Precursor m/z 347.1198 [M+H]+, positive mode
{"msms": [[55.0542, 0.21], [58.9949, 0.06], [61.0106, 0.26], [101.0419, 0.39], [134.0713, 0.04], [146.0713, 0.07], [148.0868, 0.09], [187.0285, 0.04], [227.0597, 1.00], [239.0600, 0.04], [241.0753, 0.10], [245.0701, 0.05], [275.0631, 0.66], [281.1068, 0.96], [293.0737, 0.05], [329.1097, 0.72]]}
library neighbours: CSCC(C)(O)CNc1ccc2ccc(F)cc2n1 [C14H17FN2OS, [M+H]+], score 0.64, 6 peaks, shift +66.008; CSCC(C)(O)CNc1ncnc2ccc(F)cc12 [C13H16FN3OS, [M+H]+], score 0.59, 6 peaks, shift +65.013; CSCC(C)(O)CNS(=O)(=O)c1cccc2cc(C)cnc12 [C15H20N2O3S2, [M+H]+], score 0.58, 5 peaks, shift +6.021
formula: C13H22N4O3S2
rdbe: 5
smiles: CSCC(C)(O)CNc1ccc(S(=O)(=O)NCC2CC2)nn1
instrument: Orbitrap ID-X
collision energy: 30% (normalized)
